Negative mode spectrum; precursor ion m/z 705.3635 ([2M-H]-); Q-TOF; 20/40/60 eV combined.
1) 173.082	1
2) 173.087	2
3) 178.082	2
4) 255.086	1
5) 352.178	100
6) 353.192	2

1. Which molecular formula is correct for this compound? C19H23N5O2
2. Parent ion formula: C38H45N10O4-
3. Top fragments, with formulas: 352.178 C19H22N5O2-
